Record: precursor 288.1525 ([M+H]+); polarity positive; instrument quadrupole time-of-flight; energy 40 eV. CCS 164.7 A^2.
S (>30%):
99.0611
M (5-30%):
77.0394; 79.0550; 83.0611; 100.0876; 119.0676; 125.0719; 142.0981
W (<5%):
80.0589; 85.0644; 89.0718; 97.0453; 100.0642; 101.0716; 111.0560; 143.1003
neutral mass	287.1445
precursor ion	C13H20F2N3O2+
fragments	142.0981 C6H12N3O+; 119.0676 C6H9F2+; 100.0876 C4H10N3+; 99.0611 C6H8F+; 83.0611 C4H7N2+
formula	C13H19F2N3O2
rdbe	5
groups	amide
smiles	Cc1nc(CCN(C)C(=O)C2CCCC(F)(F)C2)no1
